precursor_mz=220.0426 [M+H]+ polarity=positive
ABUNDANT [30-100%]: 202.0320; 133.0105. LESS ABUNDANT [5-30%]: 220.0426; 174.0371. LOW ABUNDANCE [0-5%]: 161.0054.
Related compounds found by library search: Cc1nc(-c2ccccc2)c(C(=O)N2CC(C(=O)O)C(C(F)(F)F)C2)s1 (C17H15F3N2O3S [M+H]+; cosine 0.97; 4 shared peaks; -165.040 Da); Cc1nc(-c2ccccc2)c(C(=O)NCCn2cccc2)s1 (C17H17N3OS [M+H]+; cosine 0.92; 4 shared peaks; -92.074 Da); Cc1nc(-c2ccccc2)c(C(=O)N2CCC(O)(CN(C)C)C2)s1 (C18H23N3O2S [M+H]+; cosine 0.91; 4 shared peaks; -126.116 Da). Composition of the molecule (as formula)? C11H9NO2S. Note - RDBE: 8. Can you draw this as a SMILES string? Cc1nc(-c2ccccc2)c(C(=O)O)s1. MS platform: Orbitrap ID-X. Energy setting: NCE 30.
